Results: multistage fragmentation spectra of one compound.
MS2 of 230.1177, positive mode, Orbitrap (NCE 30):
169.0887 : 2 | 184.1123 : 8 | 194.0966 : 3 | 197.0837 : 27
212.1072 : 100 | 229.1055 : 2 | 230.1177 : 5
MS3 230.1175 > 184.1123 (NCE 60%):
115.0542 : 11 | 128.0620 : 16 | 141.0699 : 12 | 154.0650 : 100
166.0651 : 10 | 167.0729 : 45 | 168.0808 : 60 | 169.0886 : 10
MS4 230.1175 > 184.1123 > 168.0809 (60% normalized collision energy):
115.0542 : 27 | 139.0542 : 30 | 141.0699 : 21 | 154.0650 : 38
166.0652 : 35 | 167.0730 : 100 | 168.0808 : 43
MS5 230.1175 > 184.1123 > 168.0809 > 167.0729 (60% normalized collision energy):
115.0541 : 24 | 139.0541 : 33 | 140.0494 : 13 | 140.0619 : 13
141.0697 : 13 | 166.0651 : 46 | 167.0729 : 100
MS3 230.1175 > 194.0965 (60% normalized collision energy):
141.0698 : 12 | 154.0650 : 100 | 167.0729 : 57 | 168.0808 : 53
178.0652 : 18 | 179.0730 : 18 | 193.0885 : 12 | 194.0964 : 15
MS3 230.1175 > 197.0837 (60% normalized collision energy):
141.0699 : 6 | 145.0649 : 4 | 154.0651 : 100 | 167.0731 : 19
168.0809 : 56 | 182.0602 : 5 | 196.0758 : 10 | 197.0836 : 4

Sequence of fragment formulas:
C14H16NO2+ -(CH2O2)-> C13H14N+ -(CH4)-> C12H10N+ -(H)-> C12H9N+
C14H16NO2+ -(H4O2)-> C14H12N+
C14H16NO2+ -(CH5O)-> C13H11NO+
adduct	[M+H]+
formula	C14H15NO2
smiles	Cc1ccc(-n2c(C)ccc2C)c(C(=O)O)c1
